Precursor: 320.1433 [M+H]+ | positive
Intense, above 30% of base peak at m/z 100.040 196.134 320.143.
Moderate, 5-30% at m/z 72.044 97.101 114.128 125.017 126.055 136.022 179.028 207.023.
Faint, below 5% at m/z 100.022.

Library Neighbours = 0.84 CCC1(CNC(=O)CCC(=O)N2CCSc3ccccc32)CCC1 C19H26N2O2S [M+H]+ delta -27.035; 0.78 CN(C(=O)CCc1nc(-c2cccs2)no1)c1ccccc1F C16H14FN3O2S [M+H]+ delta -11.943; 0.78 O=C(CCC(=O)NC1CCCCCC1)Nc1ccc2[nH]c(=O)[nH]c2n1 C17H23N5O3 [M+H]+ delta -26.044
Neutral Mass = 319.1354
Candidate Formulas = C16H21N3O2S (+1.8 ppm), C9H24ClFN5O2P (+6.3 ppm), C9H18FN9OS (+6.6 ppm), C16H18FN3O3 (+8.8 ppm); 41 CHNOPSFCl formulas within 10 ppm
Formula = C16H21N3O2S
Precursor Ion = C16H22N3O2S+
Fragments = 207.023 C9H7N2O2S+; 179.028 C8H7N2OS+; 125.017 C5H5N2S+; 114.128 C7H16N+; 97.101 C7H13+
Groups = amide, piperidine, thiophene
Smiles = CC1CCCC(C)N1C(=O)CCc1nc(-c2ccsc2)no1
Instrument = Bruker timsTOF Pro 2
Collision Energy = 20/40/60 eV combined
Ccs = 178.1
